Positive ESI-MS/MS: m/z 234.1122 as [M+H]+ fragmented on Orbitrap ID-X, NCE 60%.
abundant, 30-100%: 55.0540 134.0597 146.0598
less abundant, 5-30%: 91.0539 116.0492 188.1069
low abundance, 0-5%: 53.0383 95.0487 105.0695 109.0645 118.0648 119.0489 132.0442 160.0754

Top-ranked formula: C13H15NO3
Interpreted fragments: 146.0598 C9H8NO+; 134.0597 C8H8NO+; 55.0540 C4H7+
Which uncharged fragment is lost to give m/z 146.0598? C4H8O2
Into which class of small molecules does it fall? Carboxylic acids and derivatives
State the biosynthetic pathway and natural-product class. Alkaloids > Pseudoalkaloids
Does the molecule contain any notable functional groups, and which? carboxylic acid; lactam; benzene ring
Report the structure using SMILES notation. C(C(=O)O)(C(C)C)N1Cc2ccccc2C1=O
Name: (2R)-3-methyl-2-(1-oxo-2,3-dihydro-1H-isoindol-2-yl)butanoic acid
In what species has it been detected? Hericium erinaceus
